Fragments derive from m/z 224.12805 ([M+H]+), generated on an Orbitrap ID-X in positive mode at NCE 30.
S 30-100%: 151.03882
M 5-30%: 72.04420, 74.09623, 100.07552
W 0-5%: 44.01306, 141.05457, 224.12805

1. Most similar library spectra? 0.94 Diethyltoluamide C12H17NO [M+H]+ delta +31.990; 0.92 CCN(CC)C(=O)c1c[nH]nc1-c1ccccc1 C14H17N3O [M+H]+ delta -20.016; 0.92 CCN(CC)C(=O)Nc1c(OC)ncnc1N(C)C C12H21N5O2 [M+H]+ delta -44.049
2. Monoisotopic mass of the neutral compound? 223.1208
3. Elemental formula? C12H17NO3
4. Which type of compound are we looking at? Phenols / Methoxyphenols
5. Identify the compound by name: Ethamivan
6. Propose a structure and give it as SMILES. c1cc(C(=O)N(CC)CC)cc(OC)c1O
